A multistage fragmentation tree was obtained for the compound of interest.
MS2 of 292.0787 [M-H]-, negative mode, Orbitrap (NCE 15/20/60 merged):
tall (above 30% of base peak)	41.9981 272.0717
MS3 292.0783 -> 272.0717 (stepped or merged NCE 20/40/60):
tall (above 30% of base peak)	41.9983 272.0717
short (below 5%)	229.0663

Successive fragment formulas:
C15H12F2NO3- -(FH)-> C15H11FNO3-
- what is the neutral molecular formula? C15H13F2NO3
- Structure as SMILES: CCc1cc(O)c(Oc2ccc(C(N)=O)cc2F)cc1F
